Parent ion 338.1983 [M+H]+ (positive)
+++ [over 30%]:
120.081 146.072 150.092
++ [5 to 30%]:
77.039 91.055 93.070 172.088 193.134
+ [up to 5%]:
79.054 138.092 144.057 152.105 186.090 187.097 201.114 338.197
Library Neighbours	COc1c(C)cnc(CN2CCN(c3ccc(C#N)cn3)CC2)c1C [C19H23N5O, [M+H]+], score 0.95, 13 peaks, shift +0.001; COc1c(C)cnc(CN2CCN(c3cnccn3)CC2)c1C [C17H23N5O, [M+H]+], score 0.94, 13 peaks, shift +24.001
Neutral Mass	337.1903
Formula	C19H23N5O
Smiles	COc1c(C)cnc(CN2CCN(c3cc(C#N)ccn3)CC2)c1C
Instrument	Bruker timsTOF Pro 2
Collision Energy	40 eV
Ccs	191.5
